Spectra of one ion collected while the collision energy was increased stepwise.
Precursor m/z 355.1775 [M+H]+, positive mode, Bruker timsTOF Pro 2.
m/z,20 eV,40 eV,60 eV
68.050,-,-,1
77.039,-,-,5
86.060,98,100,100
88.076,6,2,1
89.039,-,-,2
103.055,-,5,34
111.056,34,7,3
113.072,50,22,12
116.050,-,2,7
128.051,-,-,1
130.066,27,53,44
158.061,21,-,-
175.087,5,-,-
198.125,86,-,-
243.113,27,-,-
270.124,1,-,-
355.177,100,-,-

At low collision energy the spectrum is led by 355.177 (C19H23N4O3+); at high energy, 86.060 (C4H8NO+) takes over.
Proposed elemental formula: C19H22N4O3. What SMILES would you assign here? CC(C)c1nnc(C2COCCN2C(=O)CCc2ccc(C#N)cc2)o1. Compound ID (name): 4-(3-oxo-3-{3-[5-(propan-2-yl)-1,3,4-oxadiazol-2-yl]morpholin-4-yl}propyl)benzonitrile.
